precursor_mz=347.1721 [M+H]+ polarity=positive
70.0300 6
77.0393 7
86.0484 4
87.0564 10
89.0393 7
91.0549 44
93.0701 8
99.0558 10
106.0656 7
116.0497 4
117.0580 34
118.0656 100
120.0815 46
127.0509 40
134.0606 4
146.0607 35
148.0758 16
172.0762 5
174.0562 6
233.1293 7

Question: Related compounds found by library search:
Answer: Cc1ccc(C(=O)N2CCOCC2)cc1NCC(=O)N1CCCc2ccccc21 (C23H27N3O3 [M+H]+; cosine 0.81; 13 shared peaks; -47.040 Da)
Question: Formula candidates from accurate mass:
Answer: C17H22N4O4 (+2.1 ppm), C15H30ClF2O2P (+2.4 ppm), C17H30O3S2 (+3.4 ppm), C17H22F4N2O (-5.8 ppm), C10H27FN6O2S2 (+7.9 ppm); 54 CHNOPSFCl formulas within 10 ppm
Question: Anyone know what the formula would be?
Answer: C17H22N4O4
Question: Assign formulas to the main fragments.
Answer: 120.0815 C8H10N+; 118.0656 C8H8N+; 91.0549 C7H7+
Question: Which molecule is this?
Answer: 1-(2-{[2-methyl-5-(morpholine-4-carbonyl)phenyl]amino}acetyl)imidazolidin-2-one
Question: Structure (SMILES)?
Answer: Cc1ccc(C(=O)N2CCOCC2)cc1NCC(=O)N1CCNC1=O
Question: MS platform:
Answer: Bruker timsTOF Pro 2
Question: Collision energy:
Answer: 60 eV
Question: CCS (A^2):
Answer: 180.4
